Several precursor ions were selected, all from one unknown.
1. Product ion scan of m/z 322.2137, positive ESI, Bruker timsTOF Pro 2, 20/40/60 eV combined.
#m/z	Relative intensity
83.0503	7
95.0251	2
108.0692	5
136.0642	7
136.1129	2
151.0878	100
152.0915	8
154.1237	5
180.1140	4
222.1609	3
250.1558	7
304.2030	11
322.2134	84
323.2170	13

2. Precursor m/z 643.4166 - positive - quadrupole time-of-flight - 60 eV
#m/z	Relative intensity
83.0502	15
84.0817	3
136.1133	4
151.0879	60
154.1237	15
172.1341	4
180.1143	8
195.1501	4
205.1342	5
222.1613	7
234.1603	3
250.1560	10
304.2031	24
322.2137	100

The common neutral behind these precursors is 321.2064 from 322.2137 as [M+H]+, 321.2047 from 643.4166 as [2M+H]+.
1. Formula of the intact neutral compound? C17H27N3O3
2. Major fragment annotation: from the [2M+H]+ precursor, 322.2137 C17H28N3O3+, 304.2031 C17H26N3O2+, 154.1237 C9H16NO+, 151.0879 C8H11N2O+, 83.0502 C5H7O+
3. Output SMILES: CC1(C)CN(C(=O)c2cc(C(C)(C)C)n[nH]2)CC2(CCOC2)O1
